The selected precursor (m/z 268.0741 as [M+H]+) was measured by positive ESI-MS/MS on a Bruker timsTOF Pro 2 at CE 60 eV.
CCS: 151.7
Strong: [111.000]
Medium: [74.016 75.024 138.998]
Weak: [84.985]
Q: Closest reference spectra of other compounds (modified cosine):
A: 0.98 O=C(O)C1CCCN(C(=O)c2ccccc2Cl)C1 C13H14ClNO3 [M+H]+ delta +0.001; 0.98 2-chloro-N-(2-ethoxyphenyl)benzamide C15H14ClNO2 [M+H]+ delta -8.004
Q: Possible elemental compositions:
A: C12H6FN7 (-0.2 ppm), C14H9F4N (-1.1 ppm), C13H14ClNO3 (+2.3 ppm), C12H14NO4P (+2.9 ppm); 28 CHNOPSFCl formulas within 10 ppm
Q: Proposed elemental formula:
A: C13H14ClNO3
Q: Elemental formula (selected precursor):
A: C13H15ClNO3+
Q: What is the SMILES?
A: O=C(NC1(C(=O)O)CCCC1)c1ccccc1Cl
Q: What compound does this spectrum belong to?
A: 1-(2-chlorobenzamido)cyclopentane-1-carboxylic acid
